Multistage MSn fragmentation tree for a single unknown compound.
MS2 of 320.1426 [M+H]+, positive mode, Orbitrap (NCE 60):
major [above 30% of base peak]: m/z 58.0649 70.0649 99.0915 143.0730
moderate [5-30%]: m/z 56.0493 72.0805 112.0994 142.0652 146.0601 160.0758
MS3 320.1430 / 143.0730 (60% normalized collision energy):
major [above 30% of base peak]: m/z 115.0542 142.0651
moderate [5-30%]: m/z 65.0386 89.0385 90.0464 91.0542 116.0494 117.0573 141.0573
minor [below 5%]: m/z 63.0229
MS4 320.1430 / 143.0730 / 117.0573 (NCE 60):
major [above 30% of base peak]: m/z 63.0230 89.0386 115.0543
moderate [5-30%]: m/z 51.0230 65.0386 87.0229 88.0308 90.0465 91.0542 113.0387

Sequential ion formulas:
C16H22N3O2S+, minus C6H13N2O2S gives C10H9N+, minus C2H2 gives C8H7N+
What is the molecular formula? C16H21N3O2S. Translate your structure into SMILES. C1CNCC(C)N(S(=O)(=O)c2cccc3cncc(C)c23)C1.
